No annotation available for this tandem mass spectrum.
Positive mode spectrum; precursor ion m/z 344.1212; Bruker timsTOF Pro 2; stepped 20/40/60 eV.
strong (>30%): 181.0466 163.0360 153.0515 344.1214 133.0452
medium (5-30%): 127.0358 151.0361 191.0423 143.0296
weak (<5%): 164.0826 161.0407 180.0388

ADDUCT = [M+H]+
NEUTRAL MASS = 343.1132
PRECURSOR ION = C18H16F2N3O2+
FORMULA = C18H15F2N3O2
RDBE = 12
SMILES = Fc1ccc(C2CC2c2nc(-c3coc(C4CCC4)n3)no2)c(F)c1
